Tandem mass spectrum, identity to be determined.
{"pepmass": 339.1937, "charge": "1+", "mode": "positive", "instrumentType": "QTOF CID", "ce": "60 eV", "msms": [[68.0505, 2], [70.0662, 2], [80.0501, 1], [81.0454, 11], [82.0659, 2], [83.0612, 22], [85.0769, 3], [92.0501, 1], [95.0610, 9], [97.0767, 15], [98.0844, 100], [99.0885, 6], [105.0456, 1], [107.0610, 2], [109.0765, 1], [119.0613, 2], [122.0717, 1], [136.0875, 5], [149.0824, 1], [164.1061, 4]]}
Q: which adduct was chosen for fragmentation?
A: [M+H]+
Q: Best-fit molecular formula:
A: C18H22N6O
Q: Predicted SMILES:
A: Cc1ccc(-c2noc(CN3CCN(Cc4ccn[nH]4)CC3)n2)cc1
